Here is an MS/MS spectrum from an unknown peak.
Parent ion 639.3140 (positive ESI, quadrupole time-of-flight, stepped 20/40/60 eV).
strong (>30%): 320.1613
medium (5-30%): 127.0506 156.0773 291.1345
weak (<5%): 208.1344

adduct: [2M+H]+
neutral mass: 319.1532
precursor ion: C32H43N6O8+
fragments: 320.1613 C16H22N3O4+, 291.1345 C15H19N2O4+, 156.0773 C6H10N3O2+, 127.0506 C5H7N2O2+
formula: C16H21N3O4
rdbe: 8
groups: amide, urea, benzene ring
smiles: CC1(C)Cc2cccc(OCCNC(=O)C3CNC(=O)N3)c2O1
